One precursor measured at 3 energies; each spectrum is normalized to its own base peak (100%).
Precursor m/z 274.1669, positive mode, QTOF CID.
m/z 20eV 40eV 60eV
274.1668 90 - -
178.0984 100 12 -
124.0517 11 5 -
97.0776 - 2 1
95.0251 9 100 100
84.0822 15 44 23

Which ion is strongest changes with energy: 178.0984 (C9H12N3O+) at the low end, 95.0251 (C4H3N2O+) at the high end.
1. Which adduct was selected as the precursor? [M+H]+
2. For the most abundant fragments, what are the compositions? 178.0984 C9H12N3O+, 124.0517 C5H6N3O+, 95.0251 C4H3N2O+, 84.0822 C5H10N+
3. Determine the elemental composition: C14H19N5O
4. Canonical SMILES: Cc1cc(C)n(C2CCCN(C(=O)c3cc[nH]n3)C2)n1
